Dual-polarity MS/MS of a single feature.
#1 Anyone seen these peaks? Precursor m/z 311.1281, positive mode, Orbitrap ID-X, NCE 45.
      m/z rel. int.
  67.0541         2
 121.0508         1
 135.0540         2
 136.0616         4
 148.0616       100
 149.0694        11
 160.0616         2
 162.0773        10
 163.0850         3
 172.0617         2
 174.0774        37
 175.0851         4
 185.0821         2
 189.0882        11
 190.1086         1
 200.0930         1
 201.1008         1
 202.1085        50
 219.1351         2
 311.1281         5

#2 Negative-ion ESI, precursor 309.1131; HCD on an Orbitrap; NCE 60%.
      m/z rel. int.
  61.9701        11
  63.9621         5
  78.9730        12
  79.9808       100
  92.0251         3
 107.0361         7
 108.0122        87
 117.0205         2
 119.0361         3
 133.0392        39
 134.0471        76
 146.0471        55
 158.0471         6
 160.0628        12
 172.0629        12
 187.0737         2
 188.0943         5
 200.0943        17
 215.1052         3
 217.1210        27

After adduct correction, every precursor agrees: 310.1208 from 311.1281 as [M+H]+, 310.1204 from 309.1131 as [M-H]-.
Formula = C12H18N6O2S
Fragments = from the [M-H]- precursor, 146.0471 C6H4N5-, 134.0471 C5H4N5-, 133.0392 C5H3N5-, 108.0122 C2H6NO2S-, 79.9808 H2NO2S-
Smiles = CCS(=O)(=O)NC1CCN(c2ncnc3nc[nH]c23)CC1
